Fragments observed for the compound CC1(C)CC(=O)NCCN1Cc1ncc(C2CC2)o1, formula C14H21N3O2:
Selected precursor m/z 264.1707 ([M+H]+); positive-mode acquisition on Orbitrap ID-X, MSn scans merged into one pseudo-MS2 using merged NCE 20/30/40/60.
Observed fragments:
#1 55.0542 22.0
#2 65.0386 12.8
#3 67.0542 85.7
#4 69.0334 23.7
#5 83.0491 23.2
#6 122.0600 100.0
#7 126.0912 61.7
#8 155.1178 18.6
#9 179.1179 11.6
#10 207.1129 10.3
#11 222.1602 11.0
#12 264.1707 34.3
